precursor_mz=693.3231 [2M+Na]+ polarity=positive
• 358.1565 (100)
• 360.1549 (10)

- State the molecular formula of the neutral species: C17H25N3O2S
- MS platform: Bruker timsTOF Pro 2
- Which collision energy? 20/40/60 eV combined
- CCS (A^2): 260.9
